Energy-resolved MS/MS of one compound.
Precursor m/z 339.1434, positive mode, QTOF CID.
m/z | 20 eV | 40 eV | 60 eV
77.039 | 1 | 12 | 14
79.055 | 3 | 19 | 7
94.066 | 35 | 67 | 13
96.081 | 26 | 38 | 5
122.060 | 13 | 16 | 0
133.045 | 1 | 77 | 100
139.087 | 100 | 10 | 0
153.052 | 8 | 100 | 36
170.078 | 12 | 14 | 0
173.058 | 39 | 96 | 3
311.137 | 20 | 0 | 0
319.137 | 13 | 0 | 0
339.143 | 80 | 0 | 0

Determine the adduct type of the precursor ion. [M+H]+. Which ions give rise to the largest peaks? 319.137 C16H17F2N4O+, 173.058 C9H8F3+, 170.078 C9H10F2N+, 153.052 C9H7F2+, 133.045 C9H6F+, 96.081 C6H10N+, 94.066 C6H8N+, 77.039 C6H5+. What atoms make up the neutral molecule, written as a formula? C16H17F3N4O. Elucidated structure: CC(NC(=O)C1CCc2[nH]nnc2C1)c1ccc(C(F)(F)F)cc1.
